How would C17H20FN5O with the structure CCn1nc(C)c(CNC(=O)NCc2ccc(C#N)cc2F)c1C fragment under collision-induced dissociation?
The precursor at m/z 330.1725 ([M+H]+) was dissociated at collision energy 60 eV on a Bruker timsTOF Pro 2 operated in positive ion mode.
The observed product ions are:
mass_to_charge = 180.1136; y = 7,
mass_to_charge = 152.0822; y = 4,
mass_to_charge = 137.1080; y = 24,
mass_to_charge = 134.0403; y = 3,
mass_to_charge = 125.1079; y = 11,
mass_to_charge = 123.0923; y = 4,
mass_to_charge = 122.0839; y = 2,
mass_to_charge = 109.0765; y = 100,
mass_to_charge = 108.0687; y = 3,
mass_to_charge = 97.0765; y = 15,
mass_to_charge = 96.0679; y = 3,
mass_to_charge = 95.0607; y = 4,
mass_to_charge = 82.0654; y = 4,
mass_to_charge = 68.0502; y = 11
CCS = 173.0
